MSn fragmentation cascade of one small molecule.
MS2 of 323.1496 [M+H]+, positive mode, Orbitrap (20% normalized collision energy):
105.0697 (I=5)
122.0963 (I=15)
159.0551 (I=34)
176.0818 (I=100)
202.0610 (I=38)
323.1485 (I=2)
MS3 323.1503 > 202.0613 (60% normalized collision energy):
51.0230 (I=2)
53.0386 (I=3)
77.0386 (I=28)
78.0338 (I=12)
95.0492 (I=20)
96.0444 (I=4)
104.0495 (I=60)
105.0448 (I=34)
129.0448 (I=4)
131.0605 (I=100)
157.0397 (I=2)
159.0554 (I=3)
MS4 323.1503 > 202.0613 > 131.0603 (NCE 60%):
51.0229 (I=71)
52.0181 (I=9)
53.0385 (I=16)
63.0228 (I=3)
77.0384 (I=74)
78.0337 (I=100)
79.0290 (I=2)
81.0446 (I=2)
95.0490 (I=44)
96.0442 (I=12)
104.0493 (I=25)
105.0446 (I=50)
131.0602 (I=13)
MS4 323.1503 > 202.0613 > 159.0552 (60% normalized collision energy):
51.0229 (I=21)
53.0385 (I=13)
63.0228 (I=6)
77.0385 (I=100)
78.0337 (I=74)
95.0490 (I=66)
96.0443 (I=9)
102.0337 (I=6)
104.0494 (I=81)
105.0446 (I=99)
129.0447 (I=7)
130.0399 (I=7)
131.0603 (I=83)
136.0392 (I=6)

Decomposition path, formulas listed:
C18H19N4O2+ -(C8H11N)-> C10H8N3O2+ -(C2HNO2)-> C8H7N2+
C18H19N4O2+ -(C8H11N)-> C10H8N3O2+ -(CHNO)-> C9H7N2O+
- Formula: C18H18N4O2
- Which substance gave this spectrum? 3-{[3-(furan-3-yl)pyrazin-2-yl]methyl}-1-(2-phenylethyl)urea
- SMILES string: O=C(NCCc1ccccc1)NCc1nccnc1-c1ccoc1
